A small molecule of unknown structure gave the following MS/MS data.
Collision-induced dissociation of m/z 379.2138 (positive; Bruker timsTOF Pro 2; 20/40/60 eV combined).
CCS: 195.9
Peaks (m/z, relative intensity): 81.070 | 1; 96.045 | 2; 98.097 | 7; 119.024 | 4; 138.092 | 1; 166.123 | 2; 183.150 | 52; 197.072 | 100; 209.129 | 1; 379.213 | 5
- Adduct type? [M+H]+
- Proposed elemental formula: C22H26N4O2
- Structural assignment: O=C(Nc1ccnc(-c2ccccc2)c1)N1CCCC(N2CCCC2=O)CC1
